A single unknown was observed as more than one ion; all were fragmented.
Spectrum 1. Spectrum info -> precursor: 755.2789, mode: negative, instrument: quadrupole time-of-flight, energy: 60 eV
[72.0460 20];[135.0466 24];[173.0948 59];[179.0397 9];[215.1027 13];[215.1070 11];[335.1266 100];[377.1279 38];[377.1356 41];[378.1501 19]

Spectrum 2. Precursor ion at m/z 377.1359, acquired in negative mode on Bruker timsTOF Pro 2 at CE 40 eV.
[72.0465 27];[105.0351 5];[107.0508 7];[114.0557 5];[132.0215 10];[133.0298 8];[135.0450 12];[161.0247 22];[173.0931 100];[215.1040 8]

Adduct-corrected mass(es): 378.1431 from 755.2789 as [2M-H]-; 378.1432 from 377.1359 as [M-H]-.
FORMULA: C18H22N2O7
FRAGMENTS: from the [M-H]- precursor, 173.0931 C7H13N2O3-, 161.0247 C9H5O3-, 135.0450 C8H7O2-, 132.0215 C8H4O2-, 72.0465 C3H6NO-
SMILES: CC(=O)N(CC(=O)O)CC1CN(C(=O)Cc2ccc3c(c2)OCO3)CCO1
